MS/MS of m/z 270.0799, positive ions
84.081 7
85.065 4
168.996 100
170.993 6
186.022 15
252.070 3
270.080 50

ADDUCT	[M+H]+
NEUTRAL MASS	269.0722
FORMULA	C12H15NO4S
GROUPS	ester, amide, methoxy, thiophene
SMILES	COC(=O)c1ccc(C(=O)NC2CCOC2C)s1
NAME	methyl 5-[(2-methyloxolan-3-yl)carbamoyl]thiophene-2-carboxylate
INSTRUMENT	Bruker timsTOF Pro 2
COLLISION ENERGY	20 eV
CCS	158.3
